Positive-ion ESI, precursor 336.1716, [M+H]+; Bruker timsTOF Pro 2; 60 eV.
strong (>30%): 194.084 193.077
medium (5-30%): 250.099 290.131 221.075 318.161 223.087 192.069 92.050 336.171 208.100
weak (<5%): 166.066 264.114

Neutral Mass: 335.1634
Precursor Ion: C20H22N3O2+
Fragments: 318.161 C20H20N3O+, 290.131 C18H16N3O+, 250.099 C15H12N3O+, 223.087 C14H11N2O+, 194.084 C13H10N2+, 193.077 C13H9N2+, 192.069 C13H8N2+, 92.050 C6H6N+
Neutral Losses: H2O (water) to 318.161
Formula: C20H21N3O2
Rdbe: 12
Groups: amide; alcohol; benzene ring; piperidine; imidazole
Smiles: CC1(O)CCCN(C(=O)c2ccc(-n3cnc4ccccc43)cc2)C1
